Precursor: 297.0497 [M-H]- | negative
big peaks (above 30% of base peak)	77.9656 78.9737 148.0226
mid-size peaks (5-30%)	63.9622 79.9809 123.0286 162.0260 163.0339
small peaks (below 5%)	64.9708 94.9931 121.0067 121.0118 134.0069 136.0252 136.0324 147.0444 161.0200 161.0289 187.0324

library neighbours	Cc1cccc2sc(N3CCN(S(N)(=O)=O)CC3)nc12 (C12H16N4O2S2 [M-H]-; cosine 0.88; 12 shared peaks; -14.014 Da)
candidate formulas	C11H14N4O2S2 (+3.9 ppm), C10H10N4O7 (+6.8 ppm), C11H9ClF2N6 (+8.2 ppm); 65 CHNOPSFCl formulas within 10 ppm
formula	C11H14N4O2S2
smiles	Cc1cccc2sc(N3CC(NS(N)(=O)=O)C3)nc12
name	N-[1-(4-methyl-1,3-benzothiazol-2-yl)azetidin-3-yl]aminosulfonamide
instrument	Bruker timsTOF Pro 2
collision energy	60 eV
ccs	171.6
